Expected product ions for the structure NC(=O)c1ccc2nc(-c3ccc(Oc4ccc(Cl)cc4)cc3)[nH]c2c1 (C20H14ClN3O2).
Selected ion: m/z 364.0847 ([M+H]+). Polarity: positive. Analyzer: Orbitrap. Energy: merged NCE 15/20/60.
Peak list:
65.039|0.03
92.049|0.13
193.076|0.09
194.084|0.55
221.071|0.48
225.090|0.03
236.082|0.05
237.090|0.39
319.064|0.06
321.079|0.14
364.085|1.00
